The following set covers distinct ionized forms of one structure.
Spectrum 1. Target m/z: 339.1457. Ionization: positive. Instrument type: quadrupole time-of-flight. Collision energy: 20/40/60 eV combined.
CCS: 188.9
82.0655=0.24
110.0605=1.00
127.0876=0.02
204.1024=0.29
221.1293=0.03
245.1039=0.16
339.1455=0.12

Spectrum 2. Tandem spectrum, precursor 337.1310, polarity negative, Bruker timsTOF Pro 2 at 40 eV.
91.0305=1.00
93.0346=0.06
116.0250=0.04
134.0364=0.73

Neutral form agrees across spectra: 338.1384 from 339.1457 as [M+H]+, 338.1383 from 337.1310 as [M-H]-.
Question: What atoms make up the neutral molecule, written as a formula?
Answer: C18H18N4O3
Question: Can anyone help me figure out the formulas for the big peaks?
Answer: from the [M-H]- precursor, 134.0364 C6H4N3O-; 116.0250 C6H2N3-; 93.0346 C6H5O-; 91.0305 C5H3N2-
Question: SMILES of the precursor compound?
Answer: N#Cc1c[nH]c(C(=O)NC2CC(=O)N(CCOc3ccccc3)C2)c1
